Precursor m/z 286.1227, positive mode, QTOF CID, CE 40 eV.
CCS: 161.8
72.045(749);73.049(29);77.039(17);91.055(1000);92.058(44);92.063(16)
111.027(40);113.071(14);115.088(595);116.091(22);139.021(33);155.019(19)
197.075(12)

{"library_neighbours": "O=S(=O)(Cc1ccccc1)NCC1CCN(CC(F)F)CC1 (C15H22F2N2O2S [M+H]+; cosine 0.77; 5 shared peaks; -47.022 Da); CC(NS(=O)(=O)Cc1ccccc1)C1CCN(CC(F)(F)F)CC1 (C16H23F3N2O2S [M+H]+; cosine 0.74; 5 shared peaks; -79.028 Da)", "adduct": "[M+H]+", "neutral_mass": "285.1147", "formula": "C12H19N3O3S", "fragments": "139.021 C7H7OS+; 115.088 C5H11N2O+; 111.027 C6H7S+; 91.055 C7H7+; 72.045 C3H6NO+", "name": "3,3-dimethyl-1-[2-(2-methylbenzenesulfonamido)ethyl]urea", "smiles": "c1cccc(S(=O)(=O)NCCNC(=O)N(C)C)c1C"}
